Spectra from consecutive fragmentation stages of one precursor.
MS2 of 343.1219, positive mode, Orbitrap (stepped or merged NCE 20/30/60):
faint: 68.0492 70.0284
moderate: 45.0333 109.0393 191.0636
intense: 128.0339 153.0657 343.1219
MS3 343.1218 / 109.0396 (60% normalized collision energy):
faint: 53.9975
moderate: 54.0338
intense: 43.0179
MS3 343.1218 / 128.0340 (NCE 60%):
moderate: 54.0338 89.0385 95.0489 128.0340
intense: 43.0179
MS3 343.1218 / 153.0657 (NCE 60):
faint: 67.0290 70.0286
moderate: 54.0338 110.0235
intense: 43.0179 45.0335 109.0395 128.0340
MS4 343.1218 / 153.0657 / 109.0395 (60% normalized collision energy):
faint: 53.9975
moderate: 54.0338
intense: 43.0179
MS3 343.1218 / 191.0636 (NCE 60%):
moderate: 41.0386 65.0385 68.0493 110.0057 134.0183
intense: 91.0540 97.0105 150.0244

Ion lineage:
C17H19N4O2S+, minus C12H14N2OS gives C5H5N2O+
C17H19N4O2S+, minus C10H10N2S gives C7H9N2O2+, minus C2H4O gives C5H5N2O+
C17H19N4O2S+, minus C7H8N2O2 gives C10H11N2S+
Question: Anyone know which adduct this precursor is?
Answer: [M+H]+
Question: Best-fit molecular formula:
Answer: C17H18N4O2S
Question: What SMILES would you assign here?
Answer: Cc1cc(C(=O)NCCn2nc(-c3cccs3)cc2C2CC2)no1
